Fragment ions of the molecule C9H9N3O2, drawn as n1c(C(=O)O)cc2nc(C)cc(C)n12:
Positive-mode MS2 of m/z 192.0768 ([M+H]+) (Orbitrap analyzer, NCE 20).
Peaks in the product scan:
strong (>30%): 192.0767
medium (5-30%): 148.0867 174.0662
